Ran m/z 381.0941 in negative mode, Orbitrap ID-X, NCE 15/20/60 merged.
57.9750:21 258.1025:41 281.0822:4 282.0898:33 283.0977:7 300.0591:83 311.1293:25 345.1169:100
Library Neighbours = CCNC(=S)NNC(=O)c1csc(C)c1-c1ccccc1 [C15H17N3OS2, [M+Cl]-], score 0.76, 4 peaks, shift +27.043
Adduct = [M+Cl]-
Candidate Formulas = C10H16F2N10S (-0.3 ppm), C12H22N6O2S2 (+0.4 ppm), C20H18N4S (-1.5 ppm), C11H24ClFN4O3S (+1.5 ppm), C14H23ClN4O2S (+4.8 ppm); 41 CHNOPSFCl formulas within 5 ppm
Formula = C20H18N4S
Fragments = 345.1169 C20H17N4S-, 258.1025 C17H12N3-, 57.9750 CNS-
Rdbe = 14
Smiles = c1ccc2c(c1)[nH]c1c(-c3ccc(NC(=S)NCC)cc3)nccc12
